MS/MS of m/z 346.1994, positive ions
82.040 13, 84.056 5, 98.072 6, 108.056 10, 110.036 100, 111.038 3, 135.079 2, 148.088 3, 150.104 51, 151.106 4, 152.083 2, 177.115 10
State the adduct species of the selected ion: [M+H]+. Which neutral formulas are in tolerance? C13H24FN7O3 (-1.0 ppm), C16H23N7O2 (+2.3 ppm), C21H25F2NO (+4.9 ppm), C18H32ClNOS (+8.1 ppm); 33 CHNOPSFCl formulas within 10 ppm. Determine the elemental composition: C16H23N7O2. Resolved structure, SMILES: CC(C)n1ccc(NC(=O)NC2CCCN(c3ccn(C)n3)C2=O)n1. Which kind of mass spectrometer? Bruker timsTOF Pro 2. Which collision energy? 60 eV. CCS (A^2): 185.6.
